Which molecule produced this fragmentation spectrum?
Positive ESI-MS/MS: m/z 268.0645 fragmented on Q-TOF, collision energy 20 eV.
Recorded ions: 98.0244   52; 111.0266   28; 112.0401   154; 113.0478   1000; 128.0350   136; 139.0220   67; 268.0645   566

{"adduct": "[M+H]+", "formula": "C12H13NO4S", "smiles": "COc1cc(CS(=O)(=O)c2ccccc2C)on1"}
